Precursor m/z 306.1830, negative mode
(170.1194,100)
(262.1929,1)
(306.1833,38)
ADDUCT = [M-H]-
NEUTRAL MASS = 307.1896
FORMULA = C16H25N3O3
SMILES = Cc1n[nH]c(C)c1CC(=O)NC(CC1CCCCC1)C(=O)O
NAME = 3-cyclohexyl-2-[2-(3,5-dimethyl-1H-pyrazol-4-yl)acetamido]propanoic acid
INSTRUMENT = Bruker timsTOF Pro 2
COLLISION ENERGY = stepped 20/40/60 eV
CCS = 179.6
